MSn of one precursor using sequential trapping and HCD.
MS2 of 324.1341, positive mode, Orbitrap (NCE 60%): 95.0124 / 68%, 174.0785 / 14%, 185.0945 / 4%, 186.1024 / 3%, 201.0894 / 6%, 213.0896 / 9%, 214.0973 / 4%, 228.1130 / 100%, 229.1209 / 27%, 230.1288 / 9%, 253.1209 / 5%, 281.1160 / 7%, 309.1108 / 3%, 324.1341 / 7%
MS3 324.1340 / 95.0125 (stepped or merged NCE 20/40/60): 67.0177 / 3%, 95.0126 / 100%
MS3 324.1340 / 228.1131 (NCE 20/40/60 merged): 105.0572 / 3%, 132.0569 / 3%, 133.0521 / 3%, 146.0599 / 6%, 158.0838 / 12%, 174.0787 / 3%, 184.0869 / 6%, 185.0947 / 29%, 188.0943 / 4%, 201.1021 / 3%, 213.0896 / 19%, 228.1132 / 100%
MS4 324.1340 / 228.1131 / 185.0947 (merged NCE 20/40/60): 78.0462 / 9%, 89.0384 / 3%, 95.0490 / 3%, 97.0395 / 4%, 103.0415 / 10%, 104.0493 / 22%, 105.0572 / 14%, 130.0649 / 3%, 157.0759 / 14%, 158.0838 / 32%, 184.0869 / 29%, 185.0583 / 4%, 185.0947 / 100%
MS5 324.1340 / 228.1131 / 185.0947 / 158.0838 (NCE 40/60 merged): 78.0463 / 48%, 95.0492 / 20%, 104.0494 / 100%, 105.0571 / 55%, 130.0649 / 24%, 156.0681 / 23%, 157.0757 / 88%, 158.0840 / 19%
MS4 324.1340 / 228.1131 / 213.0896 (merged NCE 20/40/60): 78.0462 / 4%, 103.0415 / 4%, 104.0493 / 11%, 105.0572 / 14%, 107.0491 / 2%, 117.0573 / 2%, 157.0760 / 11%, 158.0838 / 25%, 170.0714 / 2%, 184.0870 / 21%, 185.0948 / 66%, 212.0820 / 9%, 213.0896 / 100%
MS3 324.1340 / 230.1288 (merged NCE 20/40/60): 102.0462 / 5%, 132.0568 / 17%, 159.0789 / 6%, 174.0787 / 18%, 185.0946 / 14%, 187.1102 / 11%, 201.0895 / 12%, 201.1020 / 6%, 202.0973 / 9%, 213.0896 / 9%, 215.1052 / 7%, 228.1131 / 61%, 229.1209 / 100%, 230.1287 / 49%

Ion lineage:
C18H18N3O3+, minus C13H15N3O gives C5H3O2+
C18H18N3O3+, minus C5H4O2 gives C13H14N3O+, minus C2H3O gives C11H11N3+, minus CHN gives C10H10N2+
C18H18N3O3+, minus C5H4O2 gives C13H14N3O+, minus CH3 gives C12H11N3O+
C18H18N3O3+, minus C5H2O2 gives C13H16N3O+
adduct	[M+H]+
formula	C18H17N3O3
smiles	COc1cccc(-c2cn3c(n2)N(C(=O)c2ccco2)CCC3)c1
name	8-(FURAN-2-CARBONYL)-2-(3-METHOXYPHENYL)-5H,6H,7H,8H-IMIDAZO[1,2-A]PYRIMIDINE
